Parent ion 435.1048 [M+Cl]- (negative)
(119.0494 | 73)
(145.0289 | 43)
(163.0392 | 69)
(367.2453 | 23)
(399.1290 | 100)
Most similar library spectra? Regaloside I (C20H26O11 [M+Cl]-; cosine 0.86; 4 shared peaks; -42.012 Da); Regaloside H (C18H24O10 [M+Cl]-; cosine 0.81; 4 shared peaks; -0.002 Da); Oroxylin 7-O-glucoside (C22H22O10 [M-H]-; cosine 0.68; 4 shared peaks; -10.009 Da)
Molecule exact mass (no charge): 400.1369
Candidate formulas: C13H24ClF2N6O2P (-0.2 ppm), C14H24Cl2F2N6O (-0.7 ppm), C20H18F2N4O3 (+1.8 ppm), C18H24O10 (-3.9 ppm); 79 CHNOPSFCl formulas within 5 ppm
Formula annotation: C18H24O10
Which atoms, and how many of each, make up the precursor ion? C18H24ClO10-
Product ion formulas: 399.1290 C18H23O10-; 163.0392 C9H7O3-; 145.0289 C9H5O2-; 119.0494 C8H7O-
Assigned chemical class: Glycerolipids
Identify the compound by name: Regaloside A
Compound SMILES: C(O)C1OC(OCC(O)COC(=O)C=Cc2ccc(O)cc2)C(O)C(O)C1O
It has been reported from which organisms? Lilium brownii, Lilium auratum, Fritillaria camschatcensis and others
MS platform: Orbitrap ID-X
Energy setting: merged NCE 15/20/60
